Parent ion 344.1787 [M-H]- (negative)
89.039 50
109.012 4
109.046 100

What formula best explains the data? C19H24FN3O2
Report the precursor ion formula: C19H23FN3O2-
Major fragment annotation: 109.046 C7H6F-, 89.039 C7H5-
The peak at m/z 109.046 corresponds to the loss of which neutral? C12H17N3O2
What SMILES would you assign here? O=C(Cc1cccc(F)c1)NCCNC(=O)N1CC2CC=CCC2C1
Instrument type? Bruker timsTOF Pro 2
Which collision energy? 60 eV
Collision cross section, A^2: 182.8
